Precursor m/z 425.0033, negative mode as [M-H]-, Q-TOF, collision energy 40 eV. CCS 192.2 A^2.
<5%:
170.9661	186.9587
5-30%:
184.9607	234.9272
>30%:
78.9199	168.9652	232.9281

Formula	C14H15BrN6O3S
Groups	sulfonamide, benzene ring, aryl bromide
Smiles	Cc1nc(Cn2nnc(NS(=O)(=O)c3ccc(Br)c(C)c3)c2C)no1
